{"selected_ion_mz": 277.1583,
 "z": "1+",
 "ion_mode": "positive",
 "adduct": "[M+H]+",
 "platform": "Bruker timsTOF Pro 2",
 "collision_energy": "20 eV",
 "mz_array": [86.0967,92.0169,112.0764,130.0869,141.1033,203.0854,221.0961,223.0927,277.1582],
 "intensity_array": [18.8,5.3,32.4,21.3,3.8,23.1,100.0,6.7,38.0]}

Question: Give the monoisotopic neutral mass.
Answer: 276.1508
Question: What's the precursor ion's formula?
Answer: C12H25N2O3S+
Question: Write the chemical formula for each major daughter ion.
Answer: 221.0961 C8H17N2O3S+; 203.0854 C8H15N2O2S+; 112.0764 C6H10NO+
Question: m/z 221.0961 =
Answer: C8H17N2O3S+
Question: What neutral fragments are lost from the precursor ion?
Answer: C4H8 (butene) to 221.0961
Question: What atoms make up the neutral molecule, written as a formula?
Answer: C12H24N2O3S
Question: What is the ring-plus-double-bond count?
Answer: 2
Question: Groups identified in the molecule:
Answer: sulfone; urea; pyrrolidine
Question: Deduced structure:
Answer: C1(C)CCN(C(=O)NCCS(=O)(=O)C(C)(C)C)C1
